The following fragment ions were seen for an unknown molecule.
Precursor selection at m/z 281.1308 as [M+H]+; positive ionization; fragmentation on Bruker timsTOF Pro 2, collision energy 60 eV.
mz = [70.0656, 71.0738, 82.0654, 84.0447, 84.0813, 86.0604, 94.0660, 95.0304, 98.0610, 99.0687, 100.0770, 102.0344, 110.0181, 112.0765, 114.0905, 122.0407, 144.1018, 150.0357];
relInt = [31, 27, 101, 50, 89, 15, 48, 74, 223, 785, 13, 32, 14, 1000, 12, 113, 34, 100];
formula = C14H17FN2O3
smiles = COCC1CN(Cc2nc3ccc(F)cc3o2)CCO1
